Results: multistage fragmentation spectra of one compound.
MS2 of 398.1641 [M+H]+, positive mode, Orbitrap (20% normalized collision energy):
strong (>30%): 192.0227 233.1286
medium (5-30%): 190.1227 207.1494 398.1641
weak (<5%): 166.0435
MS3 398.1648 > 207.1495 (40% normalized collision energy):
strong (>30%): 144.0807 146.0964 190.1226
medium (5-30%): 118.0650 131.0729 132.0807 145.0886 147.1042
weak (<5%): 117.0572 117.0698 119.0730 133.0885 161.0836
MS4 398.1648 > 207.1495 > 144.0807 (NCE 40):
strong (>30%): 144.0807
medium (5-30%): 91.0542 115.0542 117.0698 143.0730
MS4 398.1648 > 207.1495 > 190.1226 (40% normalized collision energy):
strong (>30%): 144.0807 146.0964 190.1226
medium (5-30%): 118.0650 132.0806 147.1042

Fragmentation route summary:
C20H24N5O2S+ -(C8H5N3OS)-> C12H19N2O+ -(C2H9NO)-> C10H10N+
C20H24N5O2S+ -(C8H5N3OS)-> C12H19N2O+ -(H3N)-> C12H16NO+
What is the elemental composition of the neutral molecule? C20H23N5O2S
SMILES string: c12nccnc1c(NC)c(C(=O)NCCc1ccccc1N1CCOCC1)s2
